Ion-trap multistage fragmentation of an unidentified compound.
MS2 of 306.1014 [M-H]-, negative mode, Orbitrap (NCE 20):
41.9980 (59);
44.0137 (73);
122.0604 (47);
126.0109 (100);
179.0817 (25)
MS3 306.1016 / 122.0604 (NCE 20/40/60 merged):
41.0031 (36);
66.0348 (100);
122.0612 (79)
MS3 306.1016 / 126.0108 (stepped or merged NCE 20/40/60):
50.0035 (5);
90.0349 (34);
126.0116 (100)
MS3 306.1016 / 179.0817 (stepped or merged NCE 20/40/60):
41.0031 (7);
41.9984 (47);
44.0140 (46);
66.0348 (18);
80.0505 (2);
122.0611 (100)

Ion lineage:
C15H17ClN3O2-, minus C8H9ClN2O gives C7H8NO-
C15H17ClN3O2-, minus C9H12N2O2 gives C6H5ClN-
C15H17ClN3O2-, minus C6H6ClN gives C9H11N2O2-
1. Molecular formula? C15H18ClN3O2
2. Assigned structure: Cn1cccc1C(O)CCNC(=O)Nc1ccccc1Cl
